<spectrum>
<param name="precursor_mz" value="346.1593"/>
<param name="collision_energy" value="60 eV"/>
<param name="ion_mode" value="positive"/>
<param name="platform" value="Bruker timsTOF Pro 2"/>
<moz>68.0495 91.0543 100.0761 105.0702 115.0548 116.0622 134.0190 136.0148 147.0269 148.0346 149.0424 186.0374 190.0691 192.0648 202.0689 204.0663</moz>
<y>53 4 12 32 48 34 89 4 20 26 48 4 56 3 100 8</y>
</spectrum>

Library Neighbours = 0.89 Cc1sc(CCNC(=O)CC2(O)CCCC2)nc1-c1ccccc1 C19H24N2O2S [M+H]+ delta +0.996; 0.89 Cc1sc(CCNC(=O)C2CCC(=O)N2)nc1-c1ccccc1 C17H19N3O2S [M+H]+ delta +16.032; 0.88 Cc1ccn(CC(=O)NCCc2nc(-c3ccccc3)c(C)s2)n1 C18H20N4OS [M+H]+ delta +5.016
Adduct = [M+H]+
Formula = C18H23N3O2S
Fragments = 202.0689 C12H12NS+, 190.0691 C11H12NS+, 68.0495 C4H6N+
Smiles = COC1CNC(C(=O)NCCc2nc(-c3ccccc3)c(C)s2)C1
